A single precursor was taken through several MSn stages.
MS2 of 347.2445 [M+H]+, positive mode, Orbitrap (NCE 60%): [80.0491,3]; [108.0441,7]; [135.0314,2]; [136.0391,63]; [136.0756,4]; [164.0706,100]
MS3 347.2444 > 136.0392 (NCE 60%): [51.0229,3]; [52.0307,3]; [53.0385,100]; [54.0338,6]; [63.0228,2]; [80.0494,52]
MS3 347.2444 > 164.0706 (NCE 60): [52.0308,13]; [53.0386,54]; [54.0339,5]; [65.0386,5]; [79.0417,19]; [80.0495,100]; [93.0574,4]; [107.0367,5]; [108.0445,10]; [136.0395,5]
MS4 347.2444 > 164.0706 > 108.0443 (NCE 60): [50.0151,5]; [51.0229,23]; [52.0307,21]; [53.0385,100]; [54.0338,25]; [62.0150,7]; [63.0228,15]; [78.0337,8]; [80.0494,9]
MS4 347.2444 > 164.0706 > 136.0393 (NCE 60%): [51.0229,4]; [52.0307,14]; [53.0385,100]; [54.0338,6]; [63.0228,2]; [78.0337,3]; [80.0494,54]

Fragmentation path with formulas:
C19H31N4O2+ -(C12H25N3)-> C7H6NO2+
C19H31N4O2+ -(C10H21N3)-> C9H10NO2+ -(C3H4O)-> C6H6NO+
C19H31N4O2+ -(C10H21N3)-> C9H10NO2+ -(C2H4)-> C7H6NO2+
Formula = C19H30N4O2
Name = (4-amino-3-ethoxyphenyl)(4-(4-methylpiperazin-1-yl)piperidin-1-yl)methanone
Smiles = CCOc1cc(C(=O)N2CCC(N3CCN(C)CC3)CC2)ccc1N
